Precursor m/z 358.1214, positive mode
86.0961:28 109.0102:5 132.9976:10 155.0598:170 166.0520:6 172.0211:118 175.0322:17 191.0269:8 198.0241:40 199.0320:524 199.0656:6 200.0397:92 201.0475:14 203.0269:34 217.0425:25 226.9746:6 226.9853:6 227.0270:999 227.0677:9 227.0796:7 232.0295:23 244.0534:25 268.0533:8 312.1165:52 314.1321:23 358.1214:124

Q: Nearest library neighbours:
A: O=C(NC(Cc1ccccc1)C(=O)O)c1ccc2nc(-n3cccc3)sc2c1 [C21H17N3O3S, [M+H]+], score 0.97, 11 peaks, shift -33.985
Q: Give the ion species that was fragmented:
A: [M+H]+
Q: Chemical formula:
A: C18H19N3O3S
Q: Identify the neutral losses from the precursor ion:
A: CH2O2 (formic acid (or H2O + CO)) to 312.1165
Q: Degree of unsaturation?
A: 11
Q: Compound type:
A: Amino acids, peptides, and analogues
Q: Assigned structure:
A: CCC(C)C(NC(=O)c1ccc2nc(-n3cccc3)sc2c1)C(=O)O
Q: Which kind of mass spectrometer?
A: Orbitrap ID-X
Q: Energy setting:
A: NCE 20/30/60 merged
